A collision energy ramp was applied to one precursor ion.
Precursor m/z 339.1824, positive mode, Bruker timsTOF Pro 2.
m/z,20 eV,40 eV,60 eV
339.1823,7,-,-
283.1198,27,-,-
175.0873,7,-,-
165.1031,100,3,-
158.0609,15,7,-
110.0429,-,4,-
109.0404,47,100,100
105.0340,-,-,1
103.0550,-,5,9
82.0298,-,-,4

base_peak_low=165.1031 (C9H13N2O+); base_peak_high=109.0404 (C5H5N2O+)
Q: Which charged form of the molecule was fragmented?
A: [M+H]+
Q: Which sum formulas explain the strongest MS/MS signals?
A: 283.1198 C15H15N4O2+; 165.1031 C9H13N2O+; 158.0609 C10H8NO+; 109.0404 C5H5N2O+
Q: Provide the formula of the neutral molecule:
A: C19H22N4O2
Q: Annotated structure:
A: Cc1nn(C(C)(C)C)cc1C(=O)NCc1ncc(-c2ccccc2)o1
Q: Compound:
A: 1-tert-butyl-3-methyl-N-[(5-phenyl-1,3-oxazol-2-yl)methyl]-1H-pyrazole-4-carboxamide
